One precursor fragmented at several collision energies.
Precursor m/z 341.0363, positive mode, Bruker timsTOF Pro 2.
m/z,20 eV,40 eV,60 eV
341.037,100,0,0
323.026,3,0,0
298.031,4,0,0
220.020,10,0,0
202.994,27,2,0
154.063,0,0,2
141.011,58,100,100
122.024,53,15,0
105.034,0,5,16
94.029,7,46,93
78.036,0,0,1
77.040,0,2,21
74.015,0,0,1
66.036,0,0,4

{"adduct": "[M+H]+", "fragments": "220.020 C8H11ClNO2S+; 202.994 C8H8ClO2S+; 122.024 C6H4NO2+; 94.029 C5H4NO+; 77.040 C6H5+", "formula": "C14H13ClN2O4S", "smiles": "CS(=O)(=O)c1ccc(CNC(=O)c2ncccc2O)cc1Cl"}
